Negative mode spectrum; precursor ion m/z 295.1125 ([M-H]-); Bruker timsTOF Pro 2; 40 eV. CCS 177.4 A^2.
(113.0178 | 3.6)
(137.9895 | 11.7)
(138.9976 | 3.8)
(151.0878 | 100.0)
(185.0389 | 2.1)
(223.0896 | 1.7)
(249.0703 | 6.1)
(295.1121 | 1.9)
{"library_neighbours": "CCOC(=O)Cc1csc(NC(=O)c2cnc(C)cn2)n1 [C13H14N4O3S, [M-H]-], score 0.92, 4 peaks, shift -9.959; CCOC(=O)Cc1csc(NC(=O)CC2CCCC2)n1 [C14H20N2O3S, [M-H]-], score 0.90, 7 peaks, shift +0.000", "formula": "C14H20N2O3S", "neutral_losses": "C2H6O (ethanol) to 249.0703", "groups": "ester; amide; thiazole", "smiles": "CCOC(=O)Cc1csc(NC(=O)C2CCCCC2)n1"}
